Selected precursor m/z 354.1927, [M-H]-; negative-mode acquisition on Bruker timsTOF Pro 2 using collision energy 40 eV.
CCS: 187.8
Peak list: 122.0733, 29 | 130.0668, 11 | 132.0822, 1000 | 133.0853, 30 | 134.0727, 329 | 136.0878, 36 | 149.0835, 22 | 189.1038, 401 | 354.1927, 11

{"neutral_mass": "355.2008", "formula": "C19H25N5O2", "precursor_ion": "C19H24N5O2-", "fragments": "189.1038 C11H13N2O-, 136.0878 C7H10N3-, 134.0727 C7H8N3-, 132.0822 C9H10N-", "smiles": "Cc1n[nH]c(C2CCOC2CN(C)C(=O)c2ccc(C3CC3)nc2C)n1"}
